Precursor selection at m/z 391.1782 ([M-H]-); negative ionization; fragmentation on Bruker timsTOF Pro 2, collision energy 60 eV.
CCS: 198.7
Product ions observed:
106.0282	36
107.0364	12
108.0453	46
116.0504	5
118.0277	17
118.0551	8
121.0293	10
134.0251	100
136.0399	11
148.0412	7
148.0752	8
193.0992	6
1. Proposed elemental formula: C22H24N4O3
2. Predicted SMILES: N#Cc1ccc(CN2CCCN(CC(=O)Nc3ccc4c(c3)OCO4)CC2)cc1
